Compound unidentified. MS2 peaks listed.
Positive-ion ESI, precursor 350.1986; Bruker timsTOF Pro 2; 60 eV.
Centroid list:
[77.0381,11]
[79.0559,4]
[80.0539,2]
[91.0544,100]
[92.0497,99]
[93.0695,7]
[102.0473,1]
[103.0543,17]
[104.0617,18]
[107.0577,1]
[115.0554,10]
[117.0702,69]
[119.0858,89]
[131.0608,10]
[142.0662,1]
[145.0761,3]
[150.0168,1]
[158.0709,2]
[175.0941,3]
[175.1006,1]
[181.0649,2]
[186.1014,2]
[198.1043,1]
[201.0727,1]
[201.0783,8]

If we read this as [M+H]+, the neutral should be 350.1986 - 1.0073 = 349.1913 Da.
With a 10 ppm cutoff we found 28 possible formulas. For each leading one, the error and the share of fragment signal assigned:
C17H24FN5O2 -0.2 ppm, 99%
C18H28N3O2P -1.7 ppm, 98%
C20H23N5O +3.0 ppm, 98%
Parsimony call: C20H23N5O (+3.0 ppm, RDBE 12) beats C17H24FN5O2, which covers the fragments equally but needs more heteroatom kinds.
Peak-by-peak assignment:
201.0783 C10H9N4O+, loss of C10H15N
119.0858 C9H11+, loss of C11H13N5O
117.0702 C9H9+, loss of C11H15N5O
115.0554 C9H7+, loss of C11H17N5O
104.0617 C8H8+, loss of C12H16N5O
103.0543 C8H7+, loss of C12H17N5O
92.0497 C6H6N+, loss of C14H18N4O
91.0544 C7H7+, loss of C13H17N5O; benzyl/tropylium
77.0381 C6H5+, loss of C14H19N5O; phenyl
Correct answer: Cc1ccc(C(C)N(C)C(=O)Nc2ccn(Cc3ccccn3)n2)cc1 with formula C20H23N5O
Stereochemical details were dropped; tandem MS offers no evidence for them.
